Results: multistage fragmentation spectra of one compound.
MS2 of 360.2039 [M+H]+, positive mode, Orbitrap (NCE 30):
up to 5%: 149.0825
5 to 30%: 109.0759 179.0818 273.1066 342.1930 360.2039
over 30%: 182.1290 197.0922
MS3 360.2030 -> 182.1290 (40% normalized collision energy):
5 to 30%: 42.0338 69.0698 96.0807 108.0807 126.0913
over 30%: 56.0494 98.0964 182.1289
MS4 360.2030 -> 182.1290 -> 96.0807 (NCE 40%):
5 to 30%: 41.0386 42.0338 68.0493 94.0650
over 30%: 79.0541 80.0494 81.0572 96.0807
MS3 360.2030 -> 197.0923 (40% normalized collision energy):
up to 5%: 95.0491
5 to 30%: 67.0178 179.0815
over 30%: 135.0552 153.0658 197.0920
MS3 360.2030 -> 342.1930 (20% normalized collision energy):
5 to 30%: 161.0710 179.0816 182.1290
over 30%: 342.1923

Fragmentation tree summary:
C18H26N5O3+ -(C9H10N2O2)-> C9H16N3O+ -(C3H6N2O)-> C6H10N+
C18H26N5O3+ -(H2O)-> C18H24N5O2+
Formula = C18H25N5O3
Smiles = Cc1noc(C2(C)CCN(C(=O)c3n[nH]c4c3CC(C)OC4C)CC2)n1
